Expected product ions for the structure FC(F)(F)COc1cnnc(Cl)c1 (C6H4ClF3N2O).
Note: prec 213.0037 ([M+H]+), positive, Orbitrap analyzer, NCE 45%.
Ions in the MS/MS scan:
68.013 <54>  100.019 <2>  101.998 <12> [C3H3ClN2+]  102.015 <3>  129.993 <17> [C4H3ClN2O+]  131.000 <100> [C4H4ClN2O+]  192.998 <2> [C6H4ClF2N2O+]  213.004 <69> [C6H5ClF3N2O+]
